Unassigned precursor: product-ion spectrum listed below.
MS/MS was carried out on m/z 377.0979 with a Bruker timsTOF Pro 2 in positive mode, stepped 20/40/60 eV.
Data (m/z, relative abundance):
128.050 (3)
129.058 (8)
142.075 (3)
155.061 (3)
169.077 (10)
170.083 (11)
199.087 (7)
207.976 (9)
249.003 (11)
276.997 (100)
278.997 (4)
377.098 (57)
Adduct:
[M+H]+
What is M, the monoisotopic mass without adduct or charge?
376.0899
Interpret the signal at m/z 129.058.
C9H7N+
Provide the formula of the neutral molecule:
C17H21BrN4O
Detected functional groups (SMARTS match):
amide, secondary amine, benzene ring, piperazine, pyrazole, aryl bromide
Structure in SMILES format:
Cc1nn(-c2ccc(C(=O)N3CCNC(C)C3)cc2)c(C)c1Br
